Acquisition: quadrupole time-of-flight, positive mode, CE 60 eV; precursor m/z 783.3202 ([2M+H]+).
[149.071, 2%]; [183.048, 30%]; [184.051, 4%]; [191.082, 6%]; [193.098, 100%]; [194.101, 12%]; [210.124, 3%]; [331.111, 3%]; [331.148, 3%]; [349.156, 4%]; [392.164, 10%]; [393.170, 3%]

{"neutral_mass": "391.1566", "formula": "C19H25N3O4S", "fragments": "392.164 C19H26N3O4S+; 331.111 C17H19N2O3S+; 193.098 C10H13N2O2+; 191.082 C10H11N2O2+", "smiles": "Cc1ccc(CNC(=O)c2nn(C)c3c2CC(C)OC3C)cc1S(C)(=O)=O"}
